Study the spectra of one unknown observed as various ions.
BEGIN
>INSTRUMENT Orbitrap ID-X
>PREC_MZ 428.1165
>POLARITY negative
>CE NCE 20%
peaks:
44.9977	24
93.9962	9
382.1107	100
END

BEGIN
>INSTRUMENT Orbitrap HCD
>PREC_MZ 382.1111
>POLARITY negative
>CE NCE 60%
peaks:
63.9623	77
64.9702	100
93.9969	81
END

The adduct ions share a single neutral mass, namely 383.1183 from 428.1165 as [M+HCOO]-, 383.1184 from 382.1111 as [M-H]-.
Formula	C16H22ClN5O2S
Fragments	from the [M-H]- precursor, 93.9969 CH4NO2S-, 64.9702 HO2S-, 63.9623 O2S-
Smiles	CNS(=O)(=O)C1CCN(Cc2nnc(-c3ccc(Cl)cc3)n2C)CC1
